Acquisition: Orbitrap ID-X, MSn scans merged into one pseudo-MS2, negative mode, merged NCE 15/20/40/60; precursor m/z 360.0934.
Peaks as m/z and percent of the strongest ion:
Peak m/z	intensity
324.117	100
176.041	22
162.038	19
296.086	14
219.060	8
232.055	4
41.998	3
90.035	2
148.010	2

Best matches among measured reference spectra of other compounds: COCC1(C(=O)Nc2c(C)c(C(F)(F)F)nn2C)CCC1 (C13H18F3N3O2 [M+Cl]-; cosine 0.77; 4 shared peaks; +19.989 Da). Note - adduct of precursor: [M+Cl]-. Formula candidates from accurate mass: C11H16FN9S (+2.0 ppm), C10H20F5N3OS (-2.2 ppm), C18H19N3OS (-2.7 ppm), C12H18F3N3O4 (-2.9 ppm); 25 CHNOPSFCl formulas within 5 ppm. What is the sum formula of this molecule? C18H19N3OS. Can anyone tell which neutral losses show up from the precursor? ClH (hydrogen chloride) to 324.117. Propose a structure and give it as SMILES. Cn1c(NCc2ccccc2)nc2sc3c(c2c1=O)CCCC3.
